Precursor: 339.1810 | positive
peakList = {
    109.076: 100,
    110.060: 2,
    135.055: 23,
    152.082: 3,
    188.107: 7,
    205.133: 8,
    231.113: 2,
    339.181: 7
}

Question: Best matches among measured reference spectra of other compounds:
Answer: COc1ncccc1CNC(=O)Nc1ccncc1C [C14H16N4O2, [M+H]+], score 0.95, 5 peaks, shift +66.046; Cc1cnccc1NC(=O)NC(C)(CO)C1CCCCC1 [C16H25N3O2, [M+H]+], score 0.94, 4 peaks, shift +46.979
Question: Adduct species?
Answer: [M+H]+
Question: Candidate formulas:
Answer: C9H20F2N10O2 (-0.5 ppm), C19H22N4O2 (-1.6 ppm), C12H27FN6S2 (+4.3 ppm), C13H27ClN4O4 (+4.9 ppm); 20 CHNOPSFCl formulas within 5 ppm
Question: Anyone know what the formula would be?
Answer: C19H22N4O2
Question: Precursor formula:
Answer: C19H23N4O2+
Question: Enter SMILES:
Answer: Cc1ccc(N2CC(NC(=O)NCc3ccccn3)CC2=O)cc1C
Question: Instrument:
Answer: Orbitrap ID-X
Question: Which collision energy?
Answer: NCE 20%
